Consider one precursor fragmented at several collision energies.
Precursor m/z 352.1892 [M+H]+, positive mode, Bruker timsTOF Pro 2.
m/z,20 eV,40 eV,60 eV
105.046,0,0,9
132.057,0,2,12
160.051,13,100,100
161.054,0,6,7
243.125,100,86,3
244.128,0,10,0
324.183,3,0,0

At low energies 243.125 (C13H15N4O+) dominates the spectrum; 160.051 (C8H6N3O+) does so at high energies.
Q: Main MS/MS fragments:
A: 243.125 C13H15N4O+; 160.051 C8H6N3O+; 132.057 C7H6N3+
Q: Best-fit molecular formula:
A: C18H21N7O
Q: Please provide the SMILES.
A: Cc1ccn2ncc(C(=O)N3CCCC3Cn3cc(C4CC4)nn3)c2n1
